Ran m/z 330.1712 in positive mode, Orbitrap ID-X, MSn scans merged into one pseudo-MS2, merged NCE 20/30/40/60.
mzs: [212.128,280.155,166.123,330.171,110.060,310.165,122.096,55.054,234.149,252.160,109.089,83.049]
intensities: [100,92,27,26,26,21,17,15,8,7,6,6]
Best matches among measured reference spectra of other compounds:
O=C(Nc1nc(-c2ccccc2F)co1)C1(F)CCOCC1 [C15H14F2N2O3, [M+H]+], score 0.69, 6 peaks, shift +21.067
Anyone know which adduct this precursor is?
[M+H]+
Candidate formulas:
C12H20F5N5 (+0.1 ppm), C16H24FNO5 (+0.2 ppm), C10H28N5O3PS (-3.4 ppm), C17H20FN5O (-3.8 ppm), C9H21F2N7O4 (+4.9 ppm); 19 CHNOPSFCl formulas within 5 ppm
Suggest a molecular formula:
C16H24FNO5
Top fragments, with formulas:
310.165 C16H24NO5+; 280.155 C15H22NO4+; 212.128 C11H18NO3+; 166.123 C10H16NO+; 110.060 C6H8NO+
Which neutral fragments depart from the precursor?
FH (hydrogen fluoride) to 310.165
Structural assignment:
O=C(O)C1CCC(C2CCN(C(=O)C3(F)CCOCC3)CC2)O1
